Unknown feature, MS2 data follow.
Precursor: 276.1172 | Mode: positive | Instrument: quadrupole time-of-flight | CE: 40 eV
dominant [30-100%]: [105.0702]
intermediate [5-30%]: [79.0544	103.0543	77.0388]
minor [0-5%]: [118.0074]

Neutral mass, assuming [M+H]+: 276.1172 - 1.0073 = 275.1099 Da.
26 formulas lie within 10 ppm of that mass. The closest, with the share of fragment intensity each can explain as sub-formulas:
C14H17N3OS +2.5 ppm, 100%
C19H14FN -4.0 ppm, 100%
C16H18ClNO +8.1 ppm, 100%
Candidates C14H17N3OS and C19H14FN share identical fragment coverage; final call C14H17N3OS (+2.5 ppm, RDBE 8).
Peak-by-peak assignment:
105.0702 C8H9+, loss of C6H9N3OS
103.0543 C8H7+, loss of C6H11N3OS
79.0544 C6H7+, loss of C8H11N3OS
77.0388 C6H5+, loss of C8H13N3OS; phenyl
Annotation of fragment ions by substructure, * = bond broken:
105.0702 *CCc1ccccc1
103.0543 *CCc1ccccc1
79.0544 *c1ccccc1
77.0388 *c1ccccc1
Hence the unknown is n1[nH]c(=O)n(CCc2ccccc2)c1SCC=CC, corresponding to C14H17N3OS.
Stereo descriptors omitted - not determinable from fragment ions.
